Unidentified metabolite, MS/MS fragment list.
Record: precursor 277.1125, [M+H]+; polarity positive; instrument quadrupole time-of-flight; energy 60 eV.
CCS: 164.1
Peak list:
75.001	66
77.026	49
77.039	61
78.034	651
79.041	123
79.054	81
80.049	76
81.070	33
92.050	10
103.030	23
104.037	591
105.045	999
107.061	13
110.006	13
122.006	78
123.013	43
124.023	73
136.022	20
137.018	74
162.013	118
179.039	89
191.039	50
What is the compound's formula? C13H16N4OS. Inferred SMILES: c1ccc(-c2nnc(NCC3CCOCC3)s2)nc1.
